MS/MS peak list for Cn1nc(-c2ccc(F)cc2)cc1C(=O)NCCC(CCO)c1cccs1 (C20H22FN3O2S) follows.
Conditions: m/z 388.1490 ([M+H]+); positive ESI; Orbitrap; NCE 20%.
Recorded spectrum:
dominant [over 30%]:
388.1485
intermediate [5 to 30%]:
151.0575, 203.0615
minor [up to 5%]:
123.0262, 177.0825, 221.0722, 232.0879, 370.1375
